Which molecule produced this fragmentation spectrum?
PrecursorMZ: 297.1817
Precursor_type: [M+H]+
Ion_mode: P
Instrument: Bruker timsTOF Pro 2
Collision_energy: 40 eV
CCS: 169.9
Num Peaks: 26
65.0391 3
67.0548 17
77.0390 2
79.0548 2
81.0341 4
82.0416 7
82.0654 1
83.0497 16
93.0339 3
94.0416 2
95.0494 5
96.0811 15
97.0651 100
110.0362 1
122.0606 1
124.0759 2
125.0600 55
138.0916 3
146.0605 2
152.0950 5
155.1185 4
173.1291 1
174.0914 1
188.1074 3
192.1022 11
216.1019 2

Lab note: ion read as [M+H]+, so M = 297.1817 - 1.0073 = 296.1744 Da.
For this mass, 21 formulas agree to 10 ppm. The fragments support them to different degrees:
C15H24N2O4 +2.8 ppm, 97%
C13H21FN6O -5.6 ppm, 74%
C9H25N6O3P +6.2 ppm, 68%
C8H21FN8O3 +8.0 ppm, 69%
C10H22F2N6O2 -9.5 ppm, 69%
On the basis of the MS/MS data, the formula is C15H24N2O4 (+2.8 ppm; 5 rings and double bonds).
Given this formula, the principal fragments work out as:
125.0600 C7H9O2+, loss of C8H16N2O2
97.0651 C6H9O+, loss of C9H16N2O3
96.0811 C6H10N+, loss of C9H15NO4
83.0497 C5H7O+, loss of C10H18N2O3
67.0548 C5H7+, loss of C10H18N2O4
Which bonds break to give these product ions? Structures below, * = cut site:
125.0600 *Cc1ccc(COC)o1
97.0651 *Cc1ccc(C*)o1
Identified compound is 2-(3-hydroxy-1-{[5-(methoxymethyl)furan-2-yl]methyl}piperidin-3-yl)-N-methylacetamide; C15H24N2O4; CNC(=O)CC1(O)CCCN(Cc2ccc(COC)o2)C1
